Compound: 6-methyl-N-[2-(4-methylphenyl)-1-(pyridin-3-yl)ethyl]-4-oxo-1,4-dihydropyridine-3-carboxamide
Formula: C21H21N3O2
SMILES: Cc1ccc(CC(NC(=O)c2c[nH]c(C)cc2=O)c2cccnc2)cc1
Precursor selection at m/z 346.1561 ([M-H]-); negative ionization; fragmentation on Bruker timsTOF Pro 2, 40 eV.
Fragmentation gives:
minor [<5%]: 151.052 [C7H7N2O2-]. major [>30%]: 107.038 [C6H5NO-] 135.033 [C7H5NO2-] 241.086 [C13H11N3O2-].
CCS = 189.4
